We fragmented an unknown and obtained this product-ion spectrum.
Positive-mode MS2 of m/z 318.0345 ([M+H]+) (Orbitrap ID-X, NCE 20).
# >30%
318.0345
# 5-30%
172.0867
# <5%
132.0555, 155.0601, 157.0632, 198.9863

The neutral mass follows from [M+H]+ as 318.0345 - 1.0073 = 317.0272 Da.
Elemental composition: C13H12BrN5, -1.2 ppm, RDBE 10.
Candidate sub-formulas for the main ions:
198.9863 C7H8BrN2+, loss of C6H5N3
172.0867 C10H10N3+, loss of C3H3BrN2
132.0555 C7H6N3+, loss of C6H7BrN2
Each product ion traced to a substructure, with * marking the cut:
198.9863 *CC(C*)Cn1cc(Br)cn1
172.0867 *CC1CN(c2ccnc(C#N)c2)C1
Verdict: c1cc(N2CC(Cn3cc(Br)cn3)C2)cc(C#N)n1 (formula C13H12BrN5).
